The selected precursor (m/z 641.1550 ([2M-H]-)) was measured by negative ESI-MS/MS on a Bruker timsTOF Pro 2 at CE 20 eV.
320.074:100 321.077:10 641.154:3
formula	C16H13F2NO4
rdbe	10
